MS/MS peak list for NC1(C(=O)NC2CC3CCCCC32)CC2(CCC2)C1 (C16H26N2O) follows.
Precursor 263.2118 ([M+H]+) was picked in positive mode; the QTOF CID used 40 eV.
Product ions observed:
67.054 (43) = C5H7+;
77.039 (67) = C6H5+;
81.070 (19) = C6H9+;
82.065 (15) = C5H8N+;
91.054 (60) = C7H7+;
93.070 (100) = C7H9+;
109.101 (38) = C8H13+;
110.097 (91) = C7H12N+
Collision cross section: 170.1
